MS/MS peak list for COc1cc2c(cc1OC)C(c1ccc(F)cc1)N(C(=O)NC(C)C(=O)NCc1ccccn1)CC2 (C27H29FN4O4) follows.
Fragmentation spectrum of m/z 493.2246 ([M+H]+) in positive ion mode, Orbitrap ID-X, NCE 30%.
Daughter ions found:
109.0760 18 C6H9N2+
206.0926 19 C10H12N3O2+
271.1131 7 C17H16FO2+
288.1396 8 C17H19FNO2+
314.1188 100 C18H17FNO3+
385.1561 9 C21H22FN2O4+
